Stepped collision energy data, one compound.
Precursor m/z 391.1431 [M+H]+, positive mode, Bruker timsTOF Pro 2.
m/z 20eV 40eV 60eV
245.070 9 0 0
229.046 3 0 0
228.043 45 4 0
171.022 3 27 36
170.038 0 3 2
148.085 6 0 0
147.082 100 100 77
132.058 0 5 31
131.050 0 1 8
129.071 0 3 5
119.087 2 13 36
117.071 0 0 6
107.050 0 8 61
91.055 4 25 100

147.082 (C10H11O+) rules the low-energy spectrum, and 91.055 (C7H7+) rules the high-energy one.
1. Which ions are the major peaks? 228.043 C10H11ClNO3+, 171.022 C8H8ClO2+, 147.082 C10H11O+, 119.087 C9H11+, 107.050 C7H7O+, 91.055 C7H7+
2. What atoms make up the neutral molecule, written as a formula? C20H23ClN2O4
3. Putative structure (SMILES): O(CC(N)=O)c1c(Cl)cc(CNC2CCCOc3ccccc32)cc1OC
4. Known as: 2-(2-chloro-6-methoxy-4-{[(2,3,4,5-tetrahydro-1-benzoxepin-5-yl)amino]methyl}phenoxy)acetamide
